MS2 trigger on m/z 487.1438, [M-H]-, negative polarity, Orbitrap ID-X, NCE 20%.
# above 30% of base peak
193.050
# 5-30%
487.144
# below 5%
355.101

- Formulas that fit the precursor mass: C21H28O13 (-3.9 ppm), C17H33Cl2F3N2O4S (+4.2 ppm), C16H27F3N6O4S2 (+4.8 ppm); 203 CHNOPSFCl formulas within 5 ppm
- Formula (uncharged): C21H28O13
- Fragment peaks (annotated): 193.050 C10H9O4-
- How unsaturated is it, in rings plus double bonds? 8
- Propose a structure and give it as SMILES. COc1cc(C=CC(=O)O)ccc1OC1OC(CO)C(O)C(O)C1OC1OCC(O)(CO)C1O
